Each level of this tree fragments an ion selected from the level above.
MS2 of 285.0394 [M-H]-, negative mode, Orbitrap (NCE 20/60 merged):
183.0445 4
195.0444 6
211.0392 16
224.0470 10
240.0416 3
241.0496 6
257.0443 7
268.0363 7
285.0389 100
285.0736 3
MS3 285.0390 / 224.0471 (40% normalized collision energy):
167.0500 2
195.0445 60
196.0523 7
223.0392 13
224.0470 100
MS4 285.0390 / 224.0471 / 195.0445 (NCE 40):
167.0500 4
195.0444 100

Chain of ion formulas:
C15H9O6-, minus CHO3 gives C14H8O3-, minus CHO gives C13H7O2-
{"formula": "C15H10O6", "class": "Anthraquinones", "np_class": "Polyketides / Polycyclic aromatic polyketides", "name": "Citreorosein", "smiles": "O=C1c2cc(O)cc(O)c2C(=O)c2c(O)cc(CO)cc21", "reported_from": "Hamigera avellanea, Rumex nepalensis, Rumex cristatus, Rumex acetosella and 2 more"}
